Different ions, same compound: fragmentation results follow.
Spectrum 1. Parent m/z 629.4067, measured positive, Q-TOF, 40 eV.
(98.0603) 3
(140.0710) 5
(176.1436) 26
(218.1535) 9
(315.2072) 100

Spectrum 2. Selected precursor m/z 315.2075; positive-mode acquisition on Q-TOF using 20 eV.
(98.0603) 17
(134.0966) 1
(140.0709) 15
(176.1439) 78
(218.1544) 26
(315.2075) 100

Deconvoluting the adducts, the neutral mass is 314.1997 from 629.4067 as [2M+H]+; 314.2002 from 315.2075 as [M+H]+.
- Formula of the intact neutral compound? C19H26N2O2
- Interpreted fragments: from the [M+H]+ precursor, 218.1544 C14H20NO+, 176.1439 C12H18N+, 140.0709 C7H10NO2+, 98.0603 C5H8NO+
- SMILES: CC(C)c1ccc2c(c1)CCCN2C(=O)CC1CCCC(=O)N1
